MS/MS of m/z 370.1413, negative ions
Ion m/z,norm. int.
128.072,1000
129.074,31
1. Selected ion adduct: [M-H]-
2. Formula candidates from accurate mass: C19H21N3O5 (+1.2 ppm), C14H21F4N3O4 (+4.7 ppm), C19H24ClF2NO2 (+6.0 ppm), C19H22ClN5O (-7.3 ppm), C16H31Cl2NO2S (+8.9 ppm); 84 CHNOPSFCl formulas within 10 ppm
3. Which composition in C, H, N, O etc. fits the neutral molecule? C19H21N3O5
4. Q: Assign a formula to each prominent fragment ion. 128.072 C6H10NO2-
5. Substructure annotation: carboxylic acid; methoxy; urea; benzene ring; pyridine; piperidine
6. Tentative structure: N(C(=O)N1CCCC(C(=O)O)C1)c1ccc(Oc2ccc(OC)cc2)nc1
7. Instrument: Bruker timsTOF Pro 2
8. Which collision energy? 60 eV
9. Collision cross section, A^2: 258.5
